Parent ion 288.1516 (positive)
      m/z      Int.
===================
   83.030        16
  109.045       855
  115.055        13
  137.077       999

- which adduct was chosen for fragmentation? [M+H]+
- Enter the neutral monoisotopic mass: 287.1434
- Chemical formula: C16H18FN3O
- Which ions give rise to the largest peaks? 137.077 C9H10F+; 109.045 C7H6F+
- Which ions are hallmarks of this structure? 109.045 = fluorobenzyl
- Structure, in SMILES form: CC(C)(C(=O)N1CC(n2ccnc2)C1)c1ccccc1F
- Instrument: Bruker timsTOF Pro 2
- Energy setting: 40 eV
- Collision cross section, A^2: 167.1
